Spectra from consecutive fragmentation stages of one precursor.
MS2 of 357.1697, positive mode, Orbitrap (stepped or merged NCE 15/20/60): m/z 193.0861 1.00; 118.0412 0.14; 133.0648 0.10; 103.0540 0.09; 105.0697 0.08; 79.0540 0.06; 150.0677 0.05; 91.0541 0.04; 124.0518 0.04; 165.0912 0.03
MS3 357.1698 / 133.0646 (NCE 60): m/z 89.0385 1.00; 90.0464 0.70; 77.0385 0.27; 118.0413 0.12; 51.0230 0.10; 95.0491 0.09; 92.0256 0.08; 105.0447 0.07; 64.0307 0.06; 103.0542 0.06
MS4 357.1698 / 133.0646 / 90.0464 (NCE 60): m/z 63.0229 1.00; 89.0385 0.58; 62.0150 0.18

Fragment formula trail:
C21H25O5+, minus C12H16O4 gives C9H9O+, minus C2H3O gives C7H6+
State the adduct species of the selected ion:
[M+H-H2O]+
Anyone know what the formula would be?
C21H26O6
Which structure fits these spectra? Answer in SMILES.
C=CCc1cc(OC)c(OC(C)C(O)c2ccc(O)c(OC)c2)c(OC)c1
What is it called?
Myrislignan
